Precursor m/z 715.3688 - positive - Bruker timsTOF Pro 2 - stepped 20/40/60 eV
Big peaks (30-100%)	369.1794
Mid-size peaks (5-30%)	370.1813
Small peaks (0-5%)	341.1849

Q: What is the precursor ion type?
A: [2M+Na]+
Q: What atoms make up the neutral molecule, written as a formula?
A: C19H26N2O4
Q: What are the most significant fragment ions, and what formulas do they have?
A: 369.1794 C19H26N2NaO4+
